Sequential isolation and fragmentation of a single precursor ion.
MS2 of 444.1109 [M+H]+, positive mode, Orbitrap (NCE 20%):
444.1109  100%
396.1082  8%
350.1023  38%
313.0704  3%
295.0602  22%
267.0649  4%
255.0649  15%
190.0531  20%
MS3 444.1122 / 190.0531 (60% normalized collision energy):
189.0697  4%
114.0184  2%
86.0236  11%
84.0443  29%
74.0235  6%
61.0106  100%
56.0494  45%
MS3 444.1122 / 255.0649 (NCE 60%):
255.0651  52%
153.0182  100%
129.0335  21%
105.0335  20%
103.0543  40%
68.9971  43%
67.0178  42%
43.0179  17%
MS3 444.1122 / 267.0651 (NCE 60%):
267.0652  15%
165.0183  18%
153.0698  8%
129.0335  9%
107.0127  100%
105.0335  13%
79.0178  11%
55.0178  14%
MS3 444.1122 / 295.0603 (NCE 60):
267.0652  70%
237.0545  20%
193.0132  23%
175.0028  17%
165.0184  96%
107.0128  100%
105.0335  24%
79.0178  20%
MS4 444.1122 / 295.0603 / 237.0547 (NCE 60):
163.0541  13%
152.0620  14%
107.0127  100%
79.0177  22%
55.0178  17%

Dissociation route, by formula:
C22H22NO7S+, minus C15H10O4 gives C7H12NO3S+
C22H22NO7S+, minus C7H11NO3S gives C15H11O4+
C22H22NO7S+, minus C6H11NO3S gives C16H11O4+
C22H22NO7S+, minus C5H11NO2S gives C17H11O5+, minus C2H2O2 gives C15H9O3+
1. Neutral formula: C22H21NO7S
2. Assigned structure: CSCCC(NC(=O)COc1cc(O)c2c(=O)cc(-c3ccccc3)oc2c1)C(=O)O
